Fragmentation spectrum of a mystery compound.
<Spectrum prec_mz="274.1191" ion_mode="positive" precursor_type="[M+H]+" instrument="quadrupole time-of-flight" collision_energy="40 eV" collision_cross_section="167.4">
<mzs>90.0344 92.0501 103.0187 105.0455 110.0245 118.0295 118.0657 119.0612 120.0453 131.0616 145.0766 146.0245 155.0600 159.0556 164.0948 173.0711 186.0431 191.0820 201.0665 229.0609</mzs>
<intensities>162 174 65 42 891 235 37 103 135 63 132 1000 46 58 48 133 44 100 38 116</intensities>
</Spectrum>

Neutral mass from [M+H]+: 274.1191 - 1.0073 = 273.1118 Da.
Of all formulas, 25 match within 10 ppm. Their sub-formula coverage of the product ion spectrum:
C14H15N3O3 +1.8 ppm, 100%
C9H16ClN7O +4.9 ppm, 80%
C8H16N7O2P +5.5 ppm, 72%
In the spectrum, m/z 155.0600 is attributed to C10H7N2+ from C14H15N3O3, which C9H16ClN7O cannot reproduce.
C14H15N3O3 is favoured by the fragmentation data (+1.8 ppm; RDBE 9).
Peak-by-peak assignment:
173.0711 C10H9N2O+, loss of C4H7NO2
146.0245 C8H4NO2+, loss of C6H12N2O
120.0453 C7H6NO+, loss of C7H10N2O2
118.0295 C7H4NO+, loss of C7H12N2O2
110.0245 C5H4NO2+, loss of C9H12N2O
92.0501 C6H6N+, loss of C8H10N2O3
90.0344 C6H4N+, loss of C8H12N2O3
Confirmed: CCNC(=O)c1cccc(NC(=O)c2cc(C)on2)c1 (C14H15N3O3).
